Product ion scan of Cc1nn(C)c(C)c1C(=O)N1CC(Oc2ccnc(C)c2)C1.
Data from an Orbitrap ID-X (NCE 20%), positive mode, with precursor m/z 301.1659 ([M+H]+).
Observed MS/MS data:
137.071 100 C7H9N2O+
192.113 25 C10H14N3O+
246.124 14
301.166 8 C16H21N4O2+
